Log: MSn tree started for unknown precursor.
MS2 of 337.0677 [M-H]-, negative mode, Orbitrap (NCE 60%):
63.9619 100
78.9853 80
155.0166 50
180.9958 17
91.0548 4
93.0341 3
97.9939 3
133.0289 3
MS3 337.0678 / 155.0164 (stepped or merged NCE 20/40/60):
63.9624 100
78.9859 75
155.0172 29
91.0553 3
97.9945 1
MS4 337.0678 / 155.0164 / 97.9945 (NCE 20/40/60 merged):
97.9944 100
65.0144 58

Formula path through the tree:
C15H17N2O3S2-, minus C8H10N2OS gives C7H7O2S-
Formula: C15H18N2O3S2
Smiles: c1sc(NC(=O)CS(=O)(=O)c2ccccc2)nc1C(C)(C)C
